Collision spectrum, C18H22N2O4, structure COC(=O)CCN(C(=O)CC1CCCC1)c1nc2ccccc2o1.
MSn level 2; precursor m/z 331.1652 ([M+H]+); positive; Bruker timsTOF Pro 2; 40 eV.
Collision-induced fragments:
83.0856 14 C6H11+
87.0441 9 C4H7O2+
135.0559 100 C7H7N2O+
147.0560 83 C8H7N2O+
189.0669 17 C10H9N2O2+
221.0930 18 C11H13N2O3+
CCS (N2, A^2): 179.6
